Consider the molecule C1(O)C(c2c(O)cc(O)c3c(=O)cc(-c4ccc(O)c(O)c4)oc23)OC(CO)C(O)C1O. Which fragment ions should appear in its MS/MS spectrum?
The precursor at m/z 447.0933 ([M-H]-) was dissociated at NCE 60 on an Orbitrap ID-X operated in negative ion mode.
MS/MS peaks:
strong (>30%): 133.0288 [C8H5O2-] 284.0315 [C15H8O6-] 297.0395 [C16H9O6-] 298.0473 [C16H10O6-] 299.0551 [C16H11O6-] 327.0500 [C17H11O7-]
medium (5-30%): 163.0392 [C9H7O3-] 175.0391 [C10H7O3-] 191.0341 [C10H7O4-] 193.0133 285.0395 [C15H9O6-] 311.0550 [C17H11O6-]
